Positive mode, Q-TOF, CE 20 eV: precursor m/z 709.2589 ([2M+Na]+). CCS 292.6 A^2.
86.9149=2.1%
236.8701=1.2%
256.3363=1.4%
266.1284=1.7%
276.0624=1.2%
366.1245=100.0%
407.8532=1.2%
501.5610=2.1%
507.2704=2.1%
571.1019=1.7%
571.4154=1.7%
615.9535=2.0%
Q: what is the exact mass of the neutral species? 343.1354
Formula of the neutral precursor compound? C18H21N3O2S
